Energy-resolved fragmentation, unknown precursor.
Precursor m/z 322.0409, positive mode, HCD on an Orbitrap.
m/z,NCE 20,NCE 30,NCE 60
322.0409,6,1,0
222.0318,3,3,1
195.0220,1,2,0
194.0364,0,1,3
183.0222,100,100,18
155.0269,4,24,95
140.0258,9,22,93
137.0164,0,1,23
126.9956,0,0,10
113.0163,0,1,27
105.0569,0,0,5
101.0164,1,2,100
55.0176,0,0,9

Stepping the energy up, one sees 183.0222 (C7H7N2O2S+) lose its lead to 101.0164 (C3H5N2S+).
1. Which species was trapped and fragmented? [M+H]+
2. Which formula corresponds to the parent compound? C14H12ClN3O2S
3. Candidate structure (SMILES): C1C(C(=O)Nc2nccs2)CC(=O)N1c1cccc(Cl)c1
